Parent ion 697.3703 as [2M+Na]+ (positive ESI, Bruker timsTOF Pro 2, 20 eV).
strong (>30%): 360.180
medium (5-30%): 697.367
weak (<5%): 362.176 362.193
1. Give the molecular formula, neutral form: C19H23N5O
2. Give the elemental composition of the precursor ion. C38H46N10NaO2+
3. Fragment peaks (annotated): 360.180 C19H23N5NaO+
